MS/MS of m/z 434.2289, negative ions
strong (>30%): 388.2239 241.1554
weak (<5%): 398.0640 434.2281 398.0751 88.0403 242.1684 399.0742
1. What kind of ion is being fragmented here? [M+HCOO]-
2. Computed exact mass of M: 389.2315
3. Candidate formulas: C21H31N3O4 (-2.0 ppm), C12H30F3N9S (+2.6 ppm), C14H31N9O2S (-3.7 ppm), C11H32FN9O3S (-6.6 ppm); 39 CHNOPSFCl formulas within 10 ppm
4. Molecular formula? C21H31N3O4
5. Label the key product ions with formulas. 388.2239 C21H30N3O4-, 241.1554 C12H21N2O3-
6. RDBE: 8
7. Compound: 7-(2-methoxyacetyl)-N-[(2-methylphenyl)methyl]-3-oxa-7,10-diazaspiro[5.6]dodecane-10-carboxamide
8. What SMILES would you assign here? C(=O)(NCc1ccccc1C)N1CCN(C(=O)COC)C2(CCOCC2)CC1
9. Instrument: Bruker timsTOF Pro 2
10. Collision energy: 20 eV
11. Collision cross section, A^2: 201.4
